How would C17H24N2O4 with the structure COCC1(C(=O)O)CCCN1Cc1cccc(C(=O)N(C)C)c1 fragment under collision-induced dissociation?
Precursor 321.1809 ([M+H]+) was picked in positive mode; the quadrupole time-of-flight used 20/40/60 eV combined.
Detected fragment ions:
peakList:
- [65.0391, 3.7]
- [91.0548, 62.0]
- [112.0766, 2.0]
- [114.0916, 3.8]
- [119.0498, 100.0]
- [162.0919, 23.5]
- [245.1661, 2.8]
- [275.1754, 55.1]
- [276.1235, 3.8]
- [289.1549, 16.7]
- [321.1814, 38.2]
Collision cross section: 170.6
